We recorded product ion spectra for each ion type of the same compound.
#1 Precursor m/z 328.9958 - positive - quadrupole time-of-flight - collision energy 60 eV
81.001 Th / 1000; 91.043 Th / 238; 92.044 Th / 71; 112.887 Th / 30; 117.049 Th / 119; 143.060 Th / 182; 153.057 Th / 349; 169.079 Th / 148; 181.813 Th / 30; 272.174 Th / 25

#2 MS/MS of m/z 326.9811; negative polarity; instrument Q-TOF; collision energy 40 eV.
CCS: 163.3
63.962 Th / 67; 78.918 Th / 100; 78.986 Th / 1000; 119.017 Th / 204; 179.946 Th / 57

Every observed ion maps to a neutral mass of 327.9885 from 328.9958 as [M+H]+, 327.9884 from 326.9811 as [M-H]-.
Formula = C12H13BrN2O2S
Fragments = from the [M+H]+ precursor, 153.057 C11H7N+, 81.001 CH5O2S+
Smiles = O=S(C)(=O)C1(CNc2ccc(Br)cc2C#N)CC1
Name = 5-bromo-2-{[(1-methanesulfonylcyclopropyl)methyl]amino}benzonitrile
